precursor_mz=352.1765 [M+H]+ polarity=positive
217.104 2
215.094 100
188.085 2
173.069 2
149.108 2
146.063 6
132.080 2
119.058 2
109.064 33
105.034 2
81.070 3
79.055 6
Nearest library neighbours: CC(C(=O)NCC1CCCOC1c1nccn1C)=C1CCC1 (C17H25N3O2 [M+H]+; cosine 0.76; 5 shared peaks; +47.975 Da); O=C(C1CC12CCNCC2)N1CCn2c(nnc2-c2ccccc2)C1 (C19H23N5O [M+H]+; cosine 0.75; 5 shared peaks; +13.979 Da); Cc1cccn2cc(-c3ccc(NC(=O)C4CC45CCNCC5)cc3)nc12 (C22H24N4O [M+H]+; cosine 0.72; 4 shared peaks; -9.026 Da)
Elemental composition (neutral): C19H21N5O2
Name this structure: 4,7-dimethyl-1-({[1-(5-methylfuran-2-yl)ethyl]amino}methyl)-4H,5H-[1,2,4]triazolo[4,3-a]quinazolin-5-one
Annotated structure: Cc1ccc2c(c1)c(=O)n(C)c1nnc(CNC(C)c3ccc(C)o3)n21
Instrument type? Bruker timsTOF Pro 2
Collision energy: 40 eV
CCS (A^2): 257.8
